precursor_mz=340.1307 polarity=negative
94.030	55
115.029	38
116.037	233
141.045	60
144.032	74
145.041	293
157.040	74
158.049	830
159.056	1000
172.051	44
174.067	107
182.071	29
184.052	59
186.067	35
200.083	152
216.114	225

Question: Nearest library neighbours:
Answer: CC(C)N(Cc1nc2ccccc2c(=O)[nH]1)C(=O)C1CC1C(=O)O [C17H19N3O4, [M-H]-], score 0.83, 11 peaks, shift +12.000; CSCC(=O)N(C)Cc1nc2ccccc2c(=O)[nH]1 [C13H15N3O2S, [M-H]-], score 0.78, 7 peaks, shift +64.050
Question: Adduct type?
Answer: [M-H]-
Question: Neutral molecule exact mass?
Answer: 341.1376
Question: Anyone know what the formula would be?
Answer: C18H19N3O4
Question: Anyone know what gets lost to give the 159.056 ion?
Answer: C9H11NO3
Question: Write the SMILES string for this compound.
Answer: CC(C)N(Cc1nc2ccccc2c(=O)[nH]1)Cc1ccc(C(=O)O)o1
Question: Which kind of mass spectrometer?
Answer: Bruker timsTOF Pro 2
Question: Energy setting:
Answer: 60 eV
Question: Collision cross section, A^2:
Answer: 181.1
